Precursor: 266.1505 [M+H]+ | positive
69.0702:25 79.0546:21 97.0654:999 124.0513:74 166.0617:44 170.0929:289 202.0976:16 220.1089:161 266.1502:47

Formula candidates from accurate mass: C10H20FN3O4 (-2.1 ppm), C13H19N3O3 (+2.2 ppm), C8H20ClN7O (+5.4 ppm), C7H20N7O2P (+6.1 ppm), C13H19F4N (-8.1 ppm); 10 CHNOPSFCl formulas within 10 ppm. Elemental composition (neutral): C13H19N3O3. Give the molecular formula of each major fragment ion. 220.1089 C11H14N3O2+; 170.0929 C7H12N3O2+; 97.0654 C6H9O+. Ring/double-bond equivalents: 6. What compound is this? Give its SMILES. CCOC(=O)c1cn(C)nc1NC(=O)C1CC1(C)C. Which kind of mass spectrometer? Bruker timsTOF Pro 2. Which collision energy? 20 eV. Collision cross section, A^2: 163.7.
